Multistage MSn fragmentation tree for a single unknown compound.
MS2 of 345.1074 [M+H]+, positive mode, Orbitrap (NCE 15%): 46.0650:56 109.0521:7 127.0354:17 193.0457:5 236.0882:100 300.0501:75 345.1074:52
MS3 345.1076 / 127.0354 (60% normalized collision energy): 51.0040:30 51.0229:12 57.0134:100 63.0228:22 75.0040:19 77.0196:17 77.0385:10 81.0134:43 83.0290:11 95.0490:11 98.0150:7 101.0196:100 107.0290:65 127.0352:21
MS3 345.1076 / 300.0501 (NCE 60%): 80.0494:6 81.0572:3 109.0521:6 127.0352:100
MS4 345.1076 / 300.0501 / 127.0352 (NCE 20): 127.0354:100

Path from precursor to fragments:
C15H19F2N2O3S+, minus C8H14N2O3S gives C7H5F2+
C15H19F2N2O3S+, minus C2H7N gives C13H12F2NO3S+, minus C6H7NO3S gives C7H5F2+
Elemental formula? C15H18F2N2O3S. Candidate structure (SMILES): CN(C)C(CNS(=O)(=O)Cc1cc(F)ccc1F)c1ccco1.
